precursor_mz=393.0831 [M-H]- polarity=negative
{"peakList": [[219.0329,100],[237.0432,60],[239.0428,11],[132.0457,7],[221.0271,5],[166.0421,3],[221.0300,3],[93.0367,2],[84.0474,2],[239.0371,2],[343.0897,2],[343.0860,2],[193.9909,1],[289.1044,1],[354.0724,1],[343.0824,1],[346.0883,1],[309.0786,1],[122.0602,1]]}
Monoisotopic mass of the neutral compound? 394.0896
Formulas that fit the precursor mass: C19H17ClF2N2O3 (+2.0 ppm), C24H20Cl2O (+3.2 ppm), C12H19F5N4OS2 (-4.2 ppm), C17H16ClF5N2O (+8.2 ppm), C16H16F5N2O2P (+8.7 ppm); 197 CHNOPSFCl formulas within 10 ppm
Formula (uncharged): C19H17ClF2N2O3
Looking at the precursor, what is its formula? C19H16ClF2N2O3-
Can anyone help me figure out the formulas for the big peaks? 237.0432 C11H10ClN2O2-, 219.0329 C11H8ClN2O-, 166.0421 C9H9ClN-, 132.0457 C8H6NO-
Proposed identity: 4-chloro-N-{[2-(difluoromethoxy)phenyl]methyl}-2-(2-oxopyrrolidin-1-yl)benzamide
SMILES: c1ccc(CNC(=O)c2ccc(Cl)cc2N2CCCC2=O)c(OC(F)F)c1
Instrument: Bruker timsTOF Pro 2
Collision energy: 40 eV
CCS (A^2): 184.3
